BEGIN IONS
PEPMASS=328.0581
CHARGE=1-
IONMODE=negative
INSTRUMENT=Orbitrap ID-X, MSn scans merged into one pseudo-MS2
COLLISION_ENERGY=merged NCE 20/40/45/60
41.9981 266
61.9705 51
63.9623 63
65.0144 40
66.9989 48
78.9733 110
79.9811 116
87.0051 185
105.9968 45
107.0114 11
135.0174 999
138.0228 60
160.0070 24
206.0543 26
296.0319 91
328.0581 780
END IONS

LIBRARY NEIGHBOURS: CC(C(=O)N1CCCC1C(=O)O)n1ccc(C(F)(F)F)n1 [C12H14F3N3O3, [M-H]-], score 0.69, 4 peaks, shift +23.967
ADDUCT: [M-H]-
FORMULA: C10H14F3N3O4S
FRAGMENTS: 135.0174 C4H2F3N2-; 79.9811 H2NO2S-; 41.9981 CNO-
SMILES: COCCS(=O)(=O)NC(=O)C(C)n1ccc(C(F)(F)F)n1
